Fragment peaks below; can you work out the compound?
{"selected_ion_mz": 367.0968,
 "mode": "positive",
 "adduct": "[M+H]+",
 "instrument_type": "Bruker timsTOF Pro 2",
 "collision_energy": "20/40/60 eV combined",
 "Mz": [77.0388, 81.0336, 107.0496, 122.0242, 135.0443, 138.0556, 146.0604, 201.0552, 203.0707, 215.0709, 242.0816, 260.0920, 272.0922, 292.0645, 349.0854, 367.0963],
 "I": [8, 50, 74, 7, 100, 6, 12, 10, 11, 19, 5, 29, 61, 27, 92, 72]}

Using [M+H]+, the arithmetic 367.0968 - 1.0073 gives 366.0895 Da for M.
Formula: C16H18N2O6S, +2.6 ppm, RDBE 9 (one of 148 candidates at 10 ppm).
Subformula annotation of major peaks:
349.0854 C16H17N2O5S+, loss of water (H2O)
292.0645 C14H14NO4S+, loss of C2H5NO2
272.0922 C15H14NO4+, loss of CH5NO2S
260.0920 C14H14NO4+, loss of C2H5NO2S
146.0604 C9H8NO+, loss of C7H11NO5S
135.0443 C8H7O2+, loss of C8H12N2O4S
107.0496 C7H7O+, loss of C9H12N2O5S
81.0336 C5H5O+, loss of C11H14N2O5S
77.0388 C6H5+, loss of C10H14N2O6S; phenyl
Which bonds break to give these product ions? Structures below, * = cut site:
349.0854 *C(=O)c1ccc(CN(C)C(=O)c2ccc(CNS(C)(=O)=O)o2)cc1
272.0922 *Cc1ccc(C(=O)N(C)Cc2ccc(C(=O)O)cc2)o1
260.0920 *c1ccc(C(=O)N(C)Cc2ccc(C(=O)O)cc2)o1
135.0443 *Cc1ccc(C(=O)O)cc1
We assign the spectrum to 4-({1-[5-(methanesulfonamidomethyl)furan-2-yl]-N-methylformamido}methyl)benzoic acid, formula C16H18N2O6S, SMILES CN(Cc1ccc(C(=O)O)cc1)C(=O)c1ccc(CNS(C)(=O)=O)o1.
